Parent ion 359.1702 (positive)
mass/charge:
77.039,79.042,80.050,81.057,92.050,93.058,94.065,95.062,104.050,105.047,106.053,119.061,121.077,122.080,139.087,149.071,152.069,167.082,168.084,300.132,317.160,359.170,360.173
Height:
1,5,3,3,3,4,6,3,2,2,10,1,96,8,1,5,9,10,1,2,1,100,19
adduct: [M+H]+
candidate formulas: C16H21F3N4O2 (+3.5 ppm), C11H22N10O2S (-5.2 ppm), C19H28F2S2 (+8.0 ppm), C22H19FN4 (+9.9 ppm); 67 CHNOPSFCl formulas within 10 ppm
formula: C16H21F3N4O2
smiles: CC(=O)NC1CCC(C(F)(F)F)N(C(=O)c2cc(N(C)C)ccn2)C1
instrument: Bruker timsTOF Pro 2
collision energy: stepped 20/40/60 eV
ccs: 177.8
